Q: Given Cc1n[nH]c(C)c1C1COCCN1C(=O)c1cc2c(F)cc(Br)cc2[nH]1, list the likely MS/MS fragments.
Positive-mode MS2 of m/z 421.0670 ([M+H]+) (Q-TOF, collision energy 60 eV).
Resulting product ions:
big peaks (> 30 %): [184.9404, 211.9512, 239.9460]
mid-size peaks (5–30 %): [97.0769, 139.0872]
